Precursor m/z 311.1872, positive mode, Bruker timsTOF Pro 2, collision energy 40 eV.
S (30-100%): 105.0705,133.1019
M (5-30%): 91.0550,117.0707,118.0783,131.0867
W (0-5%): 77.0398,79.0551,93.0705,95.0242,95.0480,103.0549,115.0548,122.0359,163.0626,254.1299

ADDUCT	[M+H]+
FRAGMENTS	133.1019 C10H13+; 131.0867 C10H11+; 118.0783 C9H10+; 105.0705 C8H9+; 91.0550 C7H7+
FORMULA	C18H22N4O
RDBE	10
SMILES	C1CC1N(Cc1ccc(C(C)C)cc1)C(=O)c1cncnc1N
